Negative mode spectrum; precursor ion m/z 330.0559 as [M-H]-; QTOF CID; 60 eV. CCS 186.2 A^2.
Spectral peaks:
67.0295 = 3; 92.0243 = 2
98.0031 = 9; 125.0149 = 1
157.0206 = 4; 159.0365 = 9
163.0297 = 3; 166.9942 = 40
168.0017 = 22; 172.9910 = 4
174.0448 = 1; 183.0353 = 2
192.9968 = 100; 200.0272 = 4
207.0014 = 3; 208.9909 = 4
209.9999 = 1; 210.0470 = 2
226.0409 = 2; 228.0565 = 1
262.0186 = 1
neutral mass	331.0636
precursor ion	C15H10ClFN5O-
fragments	168.0017 C8H4ClFN-; 166.9942 C8H3ClFN-
formula	C15H11ClFN5O
rdbe	12
groups	benzene ring; indole; imidazole; aryl fluoride; aryl chloride
smiles	CC(c1noc(-c2[nH]c3ccc(F)cc3c2Cl)n1)n1ccnc1
